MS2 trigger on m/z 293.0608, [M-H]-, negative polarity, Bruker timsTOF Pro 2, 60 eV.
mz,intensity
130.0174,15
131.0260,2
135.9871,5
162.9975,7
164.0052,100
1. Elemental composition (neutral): C13H14N2O4S
2. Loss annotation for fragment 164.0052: C6H9O3
3. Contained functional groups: carboxylic acid; amide; methoxy; benzene ring; thiazole
4. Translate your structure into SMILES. O=C(CCCC(=O)O)Nc1nc2ccc(OC)cc2s1
5. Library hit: 4-[(6-methoxy-1,3-benzothiazol-2-yl)carbamoyl]butanoic acid
